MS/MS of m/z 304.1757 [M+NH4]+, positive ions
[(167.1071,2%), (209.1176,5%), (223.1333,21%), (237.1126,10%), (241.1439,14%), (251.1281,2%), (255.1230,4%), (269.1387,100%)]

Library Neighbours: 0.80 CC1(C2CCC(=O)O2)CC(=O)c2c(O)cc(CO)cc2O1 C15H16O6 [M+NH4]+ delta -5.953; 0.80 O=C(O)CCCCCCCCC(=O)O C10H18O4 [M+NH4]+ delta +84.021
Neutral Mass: 286.1416
Formula: C14H22O6
Class: Fatty alcohols
Smiles: CCC(C)(C(=O)CC1C(=O)OC(C)(O)C1C)C(=O)OC
Name: methyl 2-ethyl-4-[(3R,4R,5S)-5-hydroxy-4,5-dimethyl-2-oxooxolan-3-yl]-2-methyl-3-oxobutanoate
Main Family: Pleosporaceae
Instrument: Orbitrap ID-X
Collision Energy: 15% (normalized)
